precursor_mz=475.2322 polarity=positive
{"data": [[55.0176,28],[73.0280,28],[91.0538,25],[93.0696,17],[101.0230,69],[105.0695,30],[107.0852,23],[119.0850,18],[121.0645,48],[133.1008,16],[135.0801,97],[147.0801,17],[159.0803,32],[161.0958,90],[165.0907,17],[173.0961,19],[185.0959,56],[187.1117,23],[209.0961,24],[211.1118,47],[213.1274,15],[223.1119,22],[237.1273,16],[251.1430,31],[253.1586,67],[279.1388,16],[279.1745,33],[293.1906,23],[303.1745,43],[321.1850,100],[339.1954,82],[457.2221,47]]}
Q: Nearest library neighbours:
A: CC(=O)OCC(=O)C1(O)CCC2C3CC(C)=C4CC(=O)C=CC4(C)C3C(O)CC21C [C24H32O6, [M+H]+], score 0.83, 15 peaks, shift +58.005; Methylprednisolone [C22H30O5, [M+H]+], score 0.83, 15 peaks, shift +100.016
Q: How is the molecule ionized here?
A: [M+H]+
Q: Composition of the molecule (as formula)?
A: C26H34O8
Q: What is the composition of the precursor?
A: C26H35O8+
Q: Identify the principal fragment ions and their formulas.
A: 339.1954 C22H27O3+, 321.1850 C22H25O2+, 161.0958 C11H13O+, 135.0801 C9H11O+, 101.0230 C4H5O3+
Q: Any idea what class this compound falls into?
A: Lipids and lipid-like molecules > Steroids and steroid derivatives > Pregnane steroids
Q: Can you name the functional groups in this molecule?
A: carboxylic acid, ester, ketone, alcohol, steroid-type tetracycle
Q: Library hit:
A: Methylprednisolone hemisuccinate
Q: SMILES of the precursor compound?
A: CC1CC2C(C(O)CC3(C)C2CCC3(O)C(=O)COC(=O)CCC(=O)O)C2(C)C=CC(=O)C=C12
Q: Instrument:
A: Orbitrap ID-X
Q: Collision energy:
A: NCE 15/20/60 merged
